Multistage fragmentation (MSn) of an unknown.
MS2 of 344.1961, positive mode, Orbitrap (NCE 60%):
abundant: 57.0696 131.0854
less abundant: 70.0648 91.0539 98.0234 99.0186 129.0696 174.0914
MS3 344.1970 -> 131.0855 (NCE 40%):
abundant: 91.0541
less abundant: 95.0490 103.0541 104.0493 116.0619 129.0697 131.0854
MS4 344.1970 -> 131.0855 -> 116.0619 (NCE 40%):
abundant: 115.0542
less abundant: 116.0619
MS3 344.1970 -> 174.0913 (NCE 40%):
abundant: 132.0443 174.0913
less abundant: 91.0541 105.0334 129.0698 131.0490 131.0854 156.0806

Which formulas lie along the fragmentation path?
C19H26N3O3+ -(C9H15N3O3)-> C10H11+ -(CH3)-> C9H8+
C19H26N3O3+ -(C8H14N2O2)-> C11H12NO+
- What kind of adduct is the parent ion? [M+H]+
- Provide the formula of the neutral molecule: C19H25N3O3
- Structure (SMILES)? CC(C)(C)c1ccc(C2CCCN2C(=O)CC2NC(=O)NC2=O)cc1
